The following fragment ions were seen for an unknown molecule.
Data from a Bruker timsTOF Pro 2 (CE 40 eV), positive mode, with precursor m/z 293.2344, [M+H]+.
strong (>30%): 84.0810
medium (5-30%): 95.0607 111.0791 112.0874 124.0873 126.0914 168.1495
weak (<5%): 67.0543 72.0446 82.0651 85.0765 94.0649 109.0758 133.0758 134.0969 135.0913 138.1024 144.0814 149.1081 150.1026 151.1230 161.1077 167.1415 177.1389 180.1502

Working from [M+H]+: M = 293.2344 - 1.0073 = 292.2271 Da.
Of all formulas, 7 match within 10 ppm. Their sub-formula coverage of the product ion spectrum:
C16H28N4O +2.8 ppm, 99%
C14H33N2O2P -2.9 ppm, 69%
C9H25FN10 +8.1 ppm, 84%
Since C16H28N4O explains more fragment intensity than any rival, it was chosen (+2.8 ppm, RDBE 5).
Annotated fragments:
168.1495 C9H18N3+, loss of C7H11NO
126.0914 C7H12NO+, loss of C9H17N3
124.0873 C6H10N3+, loss of C10H19NO
112.0874 C5H10N3+, loss of C11H19NO
111.0791 C7H11O+, loss of C9H18N4
95.0607 C5H7N2+, loss of C11H22N2O
84.0810 C5H10N+, loss of C11H19N3O; tetrahydropyridinium (piperidine type)
Interpreted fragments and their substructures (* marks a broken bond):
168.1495 *Nc1cnn(CC(C)C)c1CC
126.0914 *C1CCN(C(C)=O)CC1
124.0873 *Cn1ncc(N*)c1CC
112.0874 *Nc1cnn(*)c1CC
Hence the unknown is CCc1c(NC2CCN(C(C)=O)CC2)cnn1CC(C)C, corresponding to C16H28N4O.
